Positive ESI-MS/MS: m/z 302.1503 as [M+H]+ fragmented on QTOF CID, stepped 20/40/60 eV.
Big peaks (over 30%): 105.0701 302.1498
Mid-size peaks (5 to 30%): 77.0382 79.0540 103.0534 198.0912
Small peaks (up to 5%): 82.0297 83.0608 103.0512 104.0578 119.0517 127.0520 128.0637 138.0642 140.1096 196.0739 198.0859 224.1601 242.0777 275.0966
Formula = C16H19N3O3
Groups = carboxylic acid; amide; benzene ring; pyrazole
Smiles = CCN(Cc1ccc(C)cc1)C(=O)c1c(C(=O)O)cnn1C
